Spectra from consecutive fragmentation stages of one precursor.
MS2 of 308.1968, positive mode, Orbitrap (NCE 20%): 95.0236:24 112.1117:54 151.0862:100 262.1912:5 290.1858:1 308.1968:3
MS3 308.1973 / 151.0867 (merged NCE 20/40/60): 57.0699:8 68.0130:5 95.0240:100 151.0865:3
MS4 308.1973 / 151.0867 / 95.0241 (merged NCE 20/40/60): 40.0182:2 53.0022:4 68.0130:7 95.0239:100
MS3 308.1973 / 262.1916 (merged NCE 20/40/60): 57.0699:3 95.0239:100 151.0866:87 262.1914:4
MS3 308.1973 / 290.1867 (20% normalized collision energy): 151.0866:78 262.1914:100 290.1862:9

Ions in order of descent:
C16H26N3O3+, minus C8H15NO2 gives C8H11N2O+, minus C4H8 gives C4H3N2O+
C16H26N3O3+, minus CH2O2 gives C15H24N3O+
C16H26N3O3+, minus H2O gives C16H24N3O2+
Ionization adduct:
[M+H]+
Top-ranked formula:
C16H25N3O3
Identify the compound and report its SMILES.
CC(C)(C)n1cc(C(=O)NC2(C(=O)O)CCCCCC2)cn1
